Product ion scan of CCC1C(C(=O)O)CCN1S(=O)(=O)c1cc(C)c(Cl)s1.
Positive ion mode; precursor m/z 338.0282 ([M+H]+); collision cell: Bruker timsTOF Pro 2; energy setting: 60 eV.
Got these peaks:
	peak 78.9402 13
	peak 86.0597 7 = C4H8NO+
	peak 86.9999 63
	peak 118.9723 100 = C4H4ClS+
	peak 130.9719 13 = C5H4ClS+
	peak 146.9673 10
	peak 147.0268 10
	peak 148.0349 11
CCS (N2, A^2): 168.2
